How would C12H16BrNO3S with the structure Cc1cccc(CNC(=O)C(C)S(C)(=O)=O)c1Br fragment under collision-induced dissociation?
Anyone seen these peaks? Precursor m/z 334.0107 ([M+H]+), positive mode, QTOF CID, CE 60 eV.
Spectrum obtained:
strong (>30%): 77.040 78.047 103.055 104.063 182.982
medium (5-30%): 95.086
weak (<5%): 76.030 105.062 122.063
